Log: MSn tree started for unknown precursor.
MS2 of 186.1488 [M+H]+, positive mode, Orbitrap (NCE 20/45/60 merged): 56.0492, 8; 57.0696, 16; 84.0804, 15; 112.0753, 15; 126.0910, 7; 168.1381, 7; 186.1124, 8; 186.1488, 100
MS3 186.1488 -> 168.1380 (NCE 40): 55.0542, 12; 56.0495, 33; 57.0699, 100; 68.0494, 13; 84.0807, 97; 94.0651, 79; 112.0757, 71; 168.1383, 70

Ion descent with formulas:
C10H20NO2+ -(H2O)-> C10H18NO+
Question: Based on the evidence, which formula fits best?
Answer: C10H19NO2
Question: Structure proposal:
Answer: C(C(C)C)N1CCC(C(=O)O)CC1
